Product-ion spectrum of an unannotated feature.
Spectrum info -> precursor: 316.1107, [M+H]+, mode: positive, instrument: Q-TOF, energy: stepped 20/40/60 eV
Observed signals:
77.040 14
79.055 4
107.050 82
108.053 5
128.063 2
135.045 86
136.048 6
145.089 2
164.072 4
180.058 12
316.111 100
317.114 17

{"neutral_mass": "315.1026", "precursor_ion": "C18H19ClNO2+", "fragments": "180.058 C10H11ClN+, 164.072 C9H10NO2+, 135.045 C8H7O2+, 107.050 C7H7O+, 77.040 C6H5+", "diagnostic_ions": "77.040 = phenyl", "formula": "C18H18ClNO2", "rdbe": "10", "groups": "carboxylic acid; tertiary amine; benzene ring; pyrrolidine; aryl chloride", "smiles": "N1(Cc2ccc(C(=O)O)cc2)CCC(c2ccc(Cl)cc2)C1"}
